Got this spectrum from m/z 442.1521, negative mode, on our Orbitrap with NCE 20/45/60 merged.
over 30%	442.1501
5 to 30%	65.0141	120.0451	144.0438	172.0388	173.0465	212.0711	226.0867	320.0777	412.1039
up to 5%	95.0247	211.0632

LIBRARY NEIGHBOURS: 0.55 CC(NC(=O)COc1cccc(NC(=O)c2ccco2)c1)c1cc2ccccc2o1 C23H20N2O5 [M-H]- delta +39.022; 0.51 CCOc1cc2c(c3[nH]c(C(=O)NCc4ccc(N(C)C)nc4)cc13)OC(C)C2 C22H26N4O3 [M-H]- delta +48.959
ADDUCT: [M-H]-
FORMULA: C24H21N5O4
SMILES: c1ccnnc1-c1ncc(C(=O)NC(c2ccc(OC)cc2)c2ccc(OC)cc2)c(=O)[nH]1
